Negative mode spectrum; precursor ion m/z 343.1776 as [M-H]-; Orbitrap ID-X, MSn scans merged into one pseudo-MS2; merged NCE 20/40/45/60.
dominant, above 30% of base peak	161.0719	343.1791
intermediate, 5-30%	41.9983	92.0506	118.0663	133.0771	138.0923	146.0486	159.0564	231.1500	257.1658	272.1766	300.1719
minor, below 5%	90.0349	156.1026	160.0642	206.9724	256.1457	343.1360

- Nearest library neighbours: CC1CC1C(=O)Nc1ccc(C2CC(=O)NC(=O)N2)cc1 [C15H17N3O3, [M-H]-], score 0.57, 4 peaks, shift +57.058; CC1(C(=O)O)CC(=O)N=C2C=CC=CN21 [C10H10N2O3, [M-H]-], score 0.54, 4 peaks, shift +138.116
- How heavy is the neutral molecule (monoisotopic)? 344.1848
- Which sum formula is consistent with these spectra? C18H24N4O3
- What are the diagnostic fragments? 41.9983 = cyanate
- Structural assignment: C(=O)(CCC1CCNCC1)Nc1cccc(C2(C)NC(=O)NC2=O)c1
